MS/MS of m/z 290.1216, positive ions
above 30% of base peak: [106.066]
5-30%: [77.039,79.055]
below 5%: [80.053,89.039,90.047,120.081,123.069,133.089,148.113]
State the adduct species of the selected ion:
[M+H]+
Formulas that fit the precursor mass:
C16H19NO2S (+2.3 ppm), C11H14F3N5O (-2.5 ppm), C10H22Cl2FN3O (+6.7 ppm), C11H19F4NOS (+6.8 ppm), C10H19ClF3N3O (-8.8 ppm); 26 CHNOPSFCl formulas within 10 ppm
Empirical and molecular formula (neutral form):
C16H19NO2S
Which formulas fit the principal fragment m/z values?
106.066 C7H8N+, 90.047 C7H6+, 79.055 C6H7+, 77.039 C6H5+
Deduced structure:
CC(C)Nc1cccc(CS(=O)(=O)c2ccccc2)c1
Instrument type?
Bruker timsTOF Pro 2
Which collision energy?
40 eV
Collision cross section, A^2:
170.9
